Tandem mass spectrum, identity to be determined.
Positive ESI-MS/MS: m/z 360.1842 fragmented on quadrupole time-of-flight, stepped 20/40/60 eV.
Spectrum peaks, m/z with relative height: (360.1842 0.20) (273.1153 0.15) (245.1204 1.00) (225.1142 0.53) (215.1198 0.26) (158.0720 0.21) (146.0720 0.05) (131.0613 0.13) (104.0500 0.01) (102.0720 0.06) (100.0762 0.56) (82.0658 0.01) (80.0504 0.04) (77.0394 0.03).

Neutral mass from [M+H]+: 360.1842 - 1.0073 = 359.1769 Da.
Elemental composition C18H22FN5O2 (+3.3 ppm, RDBE 10), picked from 50 formulas within 10 ppm.
Peak-by-peak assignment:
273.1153 C14H14FN4O+, loss of morpholine (C4H9NO)
245.1204 C13H14FN4+, loss of C5H9NO2
215.1198 C10H16FN2O2+, loss of C8H7N3
131.0613 C5H8FN2O+, loss of C13H15N3O
102.0720 C5H9FN+, loss of C13H14N4O2
100.0762 C5H10NO+, loss of C13H13FN4O; methylene-morpholinium
Fragment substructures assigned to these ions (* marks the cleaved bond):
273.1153 *C(=O)C1CC(F)CN1Cc1nncn1-c1ccccc1
245.1204 *C1CC(F)CN1Cc1nncn1-c1ccccc1
215.1198 *CN1CC(F)CC1C(=O)N1CCOCC1
102.0720 *CN1CC(F)CC1*
We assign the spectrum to 4-[(2S,4R)-4-fluoro-1-[(4-phenyl-4H-1,2,4-triazol-3-yl)methyl]pyrrolidine-2-carbonyl]morpholine, formula C18H22FN5O2, SMILES O=C(C1CC(F)CN1Cc1nncn1-c1ccccc1)N1CCOCC1.
